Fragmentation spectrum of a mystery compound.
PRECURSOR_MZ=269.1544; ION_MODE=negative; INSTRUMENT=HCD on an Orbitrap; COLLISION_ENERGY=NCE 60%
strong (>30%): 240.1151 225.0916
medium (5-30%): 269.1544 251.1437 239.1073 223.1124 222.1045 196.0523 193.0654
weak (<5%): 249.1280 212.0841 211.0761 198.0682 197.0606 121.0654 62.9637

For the [M-H]- case the neutral comes to 269.1544 + 1.0073 = 270.1617 Da.
Candidate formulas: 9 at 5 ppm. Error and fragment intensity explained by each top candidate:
C8H20F2N6O2 +0.4 ppm, 89%
C18H22O2 -1.1 ppm, 94%
C9H24FN4O2P -1.5 ppm, 96%
C10H24ClFN4O -2.2 ppm, 91%
C11H19FN6O +4.6 ppm, 12%
Fragment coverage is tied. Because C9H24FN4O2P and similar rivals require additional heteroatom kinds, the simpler C18H22O2 is chosen (-1.1 ppm; RDBE 8).
Given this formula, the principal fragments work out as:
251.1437 C18H19O-, loss of water (H2O)
240.1151 C16H16O2-, loss of C2H5
239.1073 C16H15O2-, loss of C2H6
225.0916 C15H13O2-, loss of C3H8
223.1124 C16H15O-, loss of C2H6O
222.1045 C16H14O-, loss of C2H7O
211.0761 C14H11O2-, loss of C4H10
196.0523 C13H8O2-, loss of C5H13
193.0654 C14H9O-, loss of C4H12O
It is Tetrahydromagnolol, C18H22O2; SMILES string CCCc1ccc(O)c(-c2cc(CCC)ccc2O)c1.
